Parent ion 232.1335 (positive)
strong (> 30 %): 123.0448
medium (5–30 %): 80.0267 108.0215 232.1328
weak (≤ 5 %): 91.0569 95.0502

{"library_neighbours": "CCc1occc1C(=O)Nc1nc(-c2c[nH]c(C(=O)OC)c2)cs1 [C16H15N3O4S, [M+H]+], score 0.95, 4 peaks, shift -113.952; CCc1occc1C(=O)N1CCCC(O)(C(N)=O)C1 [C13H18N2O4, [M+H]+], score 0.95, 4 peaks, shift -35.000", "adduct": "[M+H-H2O]+", "formula": "C14H19NO3", "fragments": "123.0448 C7H7O2+; 108.0215 C6H4O2+; 80.0267 C5H4O+", "smiles": "c1(CC)occc1C(=O)N1CCC(O)(C2CC2)C1", "name": "3-cyclopropyl-1-(2-ethylfuran-3-carbonyl)pyrrolidin-3-ol", "instrument": "Bruker timsTOF Pro 2", "collision_energy": "20/40/60 eV combined", "ccs": "156.9"}
